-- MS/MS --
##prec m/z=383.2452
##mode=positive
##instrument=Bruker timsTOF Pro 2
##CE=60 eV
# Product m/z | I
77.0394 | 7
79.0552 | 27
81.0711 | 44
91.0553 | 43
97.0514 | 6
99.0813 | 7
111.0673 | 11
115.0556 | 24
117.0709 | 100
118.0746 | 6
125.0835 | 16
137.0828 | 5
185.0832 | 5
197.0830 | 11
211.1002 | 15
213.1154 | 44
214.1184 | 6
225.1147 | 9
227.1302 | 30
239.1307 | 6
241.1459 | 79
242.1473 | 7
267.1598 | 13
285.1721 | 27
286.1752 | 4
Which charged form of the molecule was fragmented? [M+H]+
Neutral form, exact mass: 382.2369
Elemental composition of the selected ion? C22H31N4O2+
Identify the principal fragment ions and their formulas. 241.1459 C14H17N4+, 117.0709 C9H9+, 81.0711 C6H9+
Which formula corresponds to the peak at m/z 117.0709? C9H9+
Neutral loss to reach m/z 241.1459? C8H14O2
Structurally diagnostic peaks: 91.0553 = benzyl/tropylium
Molecular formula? C22H30N4O2
Rings/DBs: 10
Q: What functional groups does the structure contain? aniline nitrogen; benzene ring; morpholine
Annotated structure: CC1CN(c2nnc(C3CCc4ccccc43)n2CC2CCCCO2)CCO1
